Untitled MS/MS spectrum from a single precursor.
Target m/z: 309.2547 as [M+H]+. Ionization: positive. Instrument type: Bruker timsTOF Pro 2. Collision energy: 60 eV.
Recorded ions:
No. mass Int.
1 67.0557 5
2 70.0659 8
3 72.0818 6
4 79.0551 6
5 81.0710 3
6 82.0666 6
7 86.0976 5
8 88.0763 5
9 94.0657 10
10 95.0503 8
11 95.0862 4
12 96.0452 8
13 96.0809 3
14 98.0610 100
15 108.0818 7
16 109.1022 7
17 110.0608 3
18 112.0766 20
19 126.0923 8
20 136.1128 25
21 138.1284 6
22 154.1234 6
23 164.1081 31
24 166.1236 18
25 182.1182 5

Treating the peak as [M+H]+ leaves a neutral of 309.2547 - 1.0073 = 308.2474 Da.
Got 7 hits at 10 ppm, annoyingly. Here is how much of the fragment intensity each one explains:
C18H32N2O2 +3.4 ppm, 97%
C13H33ClN6 +6.2 ppm, 15%
C11H29FN8O +8.4 ppm, 9%
C13H33ClN6 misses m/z 98.0610; C18H32N2O2 gets it as C5H8NO+.
The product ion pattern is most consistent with C18H32N2O2 (mass error +3.4 ppm, RDBE 4).
Key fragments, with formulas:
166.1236 C10H16NO+, loss of C8H17NO
164.1081 C10H14NO+, loss of C8H19NO
136.1128 C9H14N+, loss of C9H19NO2
112.0766 C6H10NO+, loss of C12H23NO
98.0610 C5H8NO+, loss of C13H25NO
Portions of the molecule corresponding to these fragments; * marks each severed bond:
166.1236 *C1CCC(C(=O)N2CCCC2)C1
164.1081 *C1CCC(C(=O)N2CCCC2)C1
98.0610 *C(=O)N1CCCC1
What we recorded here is 2,2,5,5-tetramethyl-N-[(1S,3R)-3-(pyrrolidine-1-carbonyl)cyclopentyl]oxolan-3-amine, with formula C18H32N2O2 and SMILES C1(NC2CC(C)(C)OC2(C)C)CCC(C(=O)N2CCCC2)C1.
